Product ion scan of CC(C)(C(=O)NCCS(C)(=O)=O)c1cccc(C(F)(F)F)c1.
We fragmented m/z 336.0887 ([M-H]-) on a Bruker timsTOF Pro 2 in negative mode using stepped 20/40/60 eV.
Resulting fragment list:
strong (>30%): 78.987 [CH3O2S-] 187.074 [C10H10F3-] 336.089 [C14H17F3NO3S-]
medium (5-30%): 63.963 [O2S-] 77.979 [CH2O2S-] 93.002 [C2H5O2S-]
weak (<5%): 148.007 [C4H6NO3S-]
Ion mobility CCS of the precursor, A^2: 173.7
